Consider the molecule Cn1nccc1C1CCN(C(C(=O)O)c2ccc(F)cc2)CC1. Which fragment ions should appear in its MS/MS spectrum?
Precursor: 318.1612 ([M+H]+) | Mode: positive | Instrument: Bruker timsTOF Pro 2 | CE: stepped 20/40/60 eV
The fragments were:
**dominant, above 30% of base peak** 318.162 [C17H21FN3O2+]; 97.045 [C6H6F+]; 125.040 [C7H6FO+]; 166.134 [C9H16N3+]; 153.035 [C8H6FO2+]
**intermediate, 5-30%** 77.039; 84.081 [C5H10N+]; 272.156 [C16H19FN3+]
Collision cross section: 179.3
